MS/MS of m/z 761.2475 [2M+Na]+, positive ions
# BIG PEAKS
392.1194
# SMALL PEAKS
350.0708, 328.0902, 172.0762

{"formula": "C20H17F2N3O2", "precursor_ion": "C40H34F4N6NaO4+", "groups": "amide; benzene ring; aryl fluoride", "smiles": "CC(C)N(C(=O)c1nn(-c2ccc(F)cc2)ccc1=O)c1ccc(F)cc1", "instrument": "Bruker timsTOF Pro 2", "collision_energy": "60 eV", "ccs": "279.4"}
